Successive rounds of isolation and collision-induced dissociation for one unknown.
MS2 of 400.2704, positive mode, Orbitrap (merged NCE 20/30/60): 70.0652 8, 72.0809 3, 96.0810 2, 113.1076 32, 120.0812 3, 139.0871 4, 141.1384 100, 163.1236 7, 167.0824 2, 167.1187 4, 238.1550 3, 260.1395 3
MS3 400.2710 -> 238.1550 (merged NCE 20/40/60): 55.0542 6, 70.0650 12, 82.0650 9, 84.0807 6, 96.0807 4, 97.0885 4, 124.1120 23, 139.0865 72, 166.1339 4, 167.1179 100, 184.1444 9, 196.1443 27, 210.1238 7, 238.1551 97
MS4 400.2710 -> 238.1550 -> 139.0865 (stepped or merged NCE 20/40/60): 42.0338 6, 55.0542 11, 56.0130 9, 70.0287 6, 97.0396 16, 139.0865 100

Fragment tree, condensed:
C22H34N5O2+ -(C10H14N2)-> C12H20N3O2+ -(C5H9NO)-> C7H11N2O+
Q: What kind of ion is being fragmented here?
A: [M+H]+
Q: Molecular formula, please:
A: C22H33N5O2
Q: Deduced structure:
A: C(CC(=O)N1CCN(c2ccccc2)CC1)NC(=O)N1CCC(N2CCCC2)C1
